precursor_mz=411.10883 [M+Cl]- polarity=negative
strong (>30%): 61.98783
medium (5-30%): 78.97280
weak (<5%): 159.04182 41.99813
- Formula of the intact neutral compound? C20H19F3N2O2
- Precursor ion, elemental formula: C20H19ClF3N2O2-
- Assign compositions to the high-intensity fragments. 41.99813 CNO-
- Which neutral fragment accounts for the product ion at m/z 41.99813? C19H19ClF3NO
- Best-matching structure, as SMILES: CNC(=O)C(NC(=O)C1CC1c1ccc(C(F)(F)F)cc1)c1ccccc1
- MS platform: Orbitrap ID-X
- Collision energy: 60% (normalized)
